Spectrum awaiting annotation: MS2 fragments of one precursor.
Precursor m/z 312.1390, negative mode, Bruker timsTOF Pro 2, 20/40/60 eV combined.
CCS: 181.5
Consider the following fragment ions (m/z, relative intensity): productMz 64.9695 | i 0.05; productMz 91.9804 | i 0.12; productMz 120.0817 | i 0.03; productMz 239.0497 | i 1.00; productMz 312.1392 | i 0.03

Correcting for [M-H]-, the parent compound comes out at 312.1390 + 1.0073 = 313.1463 Da.
34 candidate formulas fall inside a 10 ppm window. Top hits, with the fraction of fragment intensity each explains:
C14H23N3O3S +0.8 ppm, 100%
C8H24N7O2PS +4.1 ppm, 100%
C12H28NO4PS -4.4 ppm, 97%
C15H24NO4P +6.3 ppm, 96%
Tied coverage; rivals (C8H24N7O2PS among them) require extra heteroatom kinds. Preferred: C14H23N3O3S, +0.8 ppm, RDBE 5.
Top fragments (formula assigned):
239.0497 C10H11N2O3S-, loss of C4H11N
120.0817 C8H10N-, loss of C6H12N2O3S
91.9804 CH2NO2S-, loss of C13H20N2O
64.9695 HO2S-, loss of C14H21N3O
The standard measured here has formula C14H23N3O3S and structure CCc1cccc(NC(=O)CNS(=O)(=O)N(C)C(C)C)c1.
